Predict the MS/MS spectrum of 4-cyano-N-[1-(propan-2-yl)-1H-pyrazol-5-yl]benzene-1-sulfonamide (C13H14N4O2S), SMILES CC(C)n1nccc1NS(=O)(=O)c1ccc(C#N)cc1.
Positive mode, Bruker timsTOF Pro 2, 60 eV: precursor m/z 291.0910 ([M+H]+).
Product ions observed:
82.040	14
83.048	100
102.034	29
122.007	4
128.037	19
129.045	15
153.046	7
156.056	28
